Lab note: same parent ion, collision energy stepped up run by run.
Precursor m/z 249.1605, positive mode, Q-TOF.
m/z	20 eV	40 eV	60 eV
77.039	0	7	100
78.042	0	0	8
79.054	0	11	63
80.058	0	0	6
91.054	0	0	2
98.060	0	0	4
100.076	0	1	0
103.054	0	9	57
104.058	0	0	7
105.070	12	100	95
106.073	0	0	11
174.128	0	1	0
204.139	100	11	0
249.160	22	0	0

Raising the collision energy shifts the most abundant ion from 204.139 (C13H18NO+) to 77.039 (C6H5+).
{"adduct": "[M+H]+", "fragments": "204.139 C13H18NO+; 105.070 C8H9+; 103.054 C8H7+; 79.054 C6H7+; 77.039 C6H5+", "formula": "C14H20N2O2", "name": "(2R,3S)-2-methyl-4-(2-phenylethyl)morpholine-3-carboxamide", "smiles": "CC1OCCN(CCc2ccccc2)C1C(N)=O"}
